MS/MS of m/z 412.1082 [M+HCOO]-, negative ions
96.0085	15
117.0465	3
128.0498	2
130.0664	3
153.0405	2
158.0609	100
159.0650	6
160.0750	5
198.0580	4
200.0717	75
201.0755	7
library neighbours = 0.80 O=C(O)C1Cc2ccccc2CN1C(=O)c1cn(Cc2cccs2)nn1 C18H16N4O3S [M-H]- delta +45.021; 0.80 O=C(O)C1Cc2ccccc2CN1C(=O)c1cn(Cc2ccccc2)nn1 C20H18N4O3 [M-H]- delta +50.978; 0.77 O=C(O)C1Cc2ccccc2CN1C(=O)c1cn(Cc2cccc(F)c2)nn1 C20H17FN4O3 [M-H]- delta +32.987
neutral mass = 367.1103
formula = C18H17N5O2S
smiles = c1ccc2c(c1)CC(C(N)=O)N(C(=O)c1cn(Cc3cccs3)nn1)C2
instrument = Bruker timsTOF Pro 2
collision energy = 60 eV
ccs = 196.0
